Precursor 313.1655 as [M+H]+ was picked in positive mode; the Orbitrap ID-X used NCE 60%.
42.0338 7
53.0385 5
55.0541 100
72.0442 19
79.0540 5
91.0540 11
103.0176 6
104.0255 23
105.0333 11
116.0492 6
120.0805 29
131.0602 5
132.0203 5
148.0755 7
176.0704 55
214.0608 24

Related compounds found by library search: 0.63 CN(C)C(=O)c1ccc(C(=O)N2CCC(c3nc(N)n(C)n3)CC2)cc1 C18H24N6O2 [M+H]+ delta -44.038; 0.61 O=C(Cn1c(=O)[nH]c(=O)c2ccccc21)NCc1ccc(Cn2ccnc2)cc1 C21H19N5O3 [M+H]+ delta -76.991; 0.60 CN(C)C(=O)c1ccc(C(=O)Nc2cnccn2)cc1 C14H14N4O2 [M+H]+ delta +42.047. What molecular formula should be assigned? C17H20N4O2. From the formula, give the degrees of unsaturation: 10. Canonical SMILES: CN(C)C(=O)c1ccc(C(=O)Nc2cnn(CC3CC3)c2)cc1. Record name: N4-[1-(cyclopropylmethyl)-1H-pyrazol-4-yl]-N1,N1-dimethylbenzene-1,4-dicarboxamide.
